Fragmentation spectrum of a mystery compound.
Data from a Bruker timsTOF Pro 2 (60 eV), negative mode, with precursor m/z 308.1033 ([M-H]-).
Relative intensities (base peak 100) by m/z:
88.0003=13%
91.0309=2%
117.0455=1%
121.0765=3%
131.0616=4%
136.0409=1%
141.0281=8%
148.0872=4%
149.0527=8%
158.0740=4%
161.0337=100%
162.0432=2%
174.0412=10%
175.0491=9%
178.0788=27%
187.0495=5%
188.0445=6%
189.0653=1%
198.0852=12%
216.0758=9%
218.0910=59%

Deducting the [M-H]- adduct from the precursor gives 308.1033 + 1.0073 = 309.1106 Da.
Elemental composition C12H15F4N3O2 (+1.7 ppm, RDBE 5), picked from 39 formulas within 10 ppm.
Peak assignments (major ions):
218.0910 C9H11F3N3-, loss of C3H3FO2
216.0758 C9H9F3N3-, loss of C3H5FO2
198.0852 C9H10F2N3-, loss of C3H4F2O2
188.0445 C7H5F3N3-, loss of C5H9FO2
178.0788 C9H9FN3-, loss of C3H5F3O2
175.0491 C7H6F3N2-, loss of C5H8FNO2
174.0412 C7H5F3N2-, loss of C5H9FNO2
161.0337 C6H4F3N2-, loss of C6H10FNO2
148.0872 C8H10N3-, loss of C4H4F4O2
Give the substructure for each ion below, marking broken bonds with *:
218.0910 *N1CCC(c2ncc(C(F)(F)F)[nH]2)CC1
216.0758 *N1CCC(c2ncc(C(F)(F)F)[nH]2)CC1
148.0872 *c1cnc(C2CCN(*)CC2)[nH]1
The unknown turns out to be 2-fluoroethyl 4-[5-(trifluoromethyl)-1H-imidazol-2-yl]piperidine-1-carboxylate; its formula is C12H15F4N3O2 and its SMILES is O=C(OCCF)N1CCC(c2ncc(C(F)(F)F)[nH]2)CC1.
